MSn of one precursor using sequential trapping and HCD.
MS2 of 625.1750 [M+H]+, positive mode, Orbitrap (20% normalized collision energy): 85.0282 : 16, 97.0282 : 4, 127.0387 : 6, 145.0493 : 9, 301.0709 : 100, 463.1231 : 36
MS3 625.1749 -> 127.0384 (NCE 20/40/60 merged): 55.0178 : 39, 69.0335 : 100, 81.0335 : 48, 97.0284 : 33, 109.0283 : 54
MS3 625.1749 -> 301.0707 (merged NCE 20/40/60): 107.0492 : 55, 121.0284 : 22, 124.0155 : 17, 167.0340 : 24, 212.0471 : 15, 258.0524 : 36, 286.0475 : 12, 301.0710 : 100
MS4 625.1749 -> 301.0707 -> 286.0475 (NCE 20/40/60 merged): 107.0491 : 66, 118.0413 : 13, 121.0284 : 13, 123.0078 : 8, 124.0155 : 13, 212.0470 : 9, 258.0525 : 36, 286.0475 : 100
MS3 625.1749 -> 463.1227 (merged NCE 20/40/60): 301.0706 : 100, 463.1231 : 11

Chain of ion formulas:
C28H33O16+ -(C22H26O13)-> C6H7O3+
C28H33O16+ -(C12H20O10)-> C16H13O6+ -(CH3)-> C15H10O6+
C28H33O16+ -(C6H10O5)-> C22H23O11+
formula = C28H32O16
class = Flavonoids / Flavonoid glycosides
smiles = COc1cc(O)c2c(=O)c(OC3OC(CO)C(O)C(O)C3O)c(-c3ccc(OC4OC(CO)C(O)C(O)C4O)cc3)oc2c1
name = Complanatuside
